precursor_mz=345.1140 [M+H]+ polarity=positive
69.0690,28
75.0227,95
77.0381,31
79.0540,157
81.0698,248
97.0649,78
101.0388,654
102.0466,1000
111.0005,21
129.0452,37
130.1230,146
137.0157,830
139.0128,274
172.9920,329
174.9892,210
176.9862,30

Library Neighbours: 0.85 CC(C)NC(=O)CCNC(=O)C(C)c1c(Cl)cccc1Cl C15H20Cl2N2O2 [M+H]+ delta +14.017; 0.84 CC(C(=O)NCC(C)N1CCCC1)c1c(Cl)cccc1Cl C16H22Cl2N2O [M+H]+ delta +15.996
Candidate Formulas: C10H11F3N10O (-0.6 ppm), C16H22Cl2N2O2 (+2.6 ppm), C14H18ClFN4O3 (+4.6 ppm), C16H17N4O3P (+8.4 ppm); 93 CHNOPSFCl formulas within 10 ppm
Formula: C16H22Cl2N2O2
Fragments: 172.9920 C8H7Cl2+; 137.0157 C8H6Cl+; 130.1230 C7H16NO+; 102.0466 C8H6+; 101.0388 C8H5+; 81.0698 C6H9+; 79.0540 C6H7+; 75.0227 C6H3+
Smiles: CC(NC(=O)N(C)CC1CCCOC1)c1ccc(Cl)cc1Cl
Instrument: Bruker timsTOF Pro 2
Collision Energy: 60 eV
Ccs: 178.9
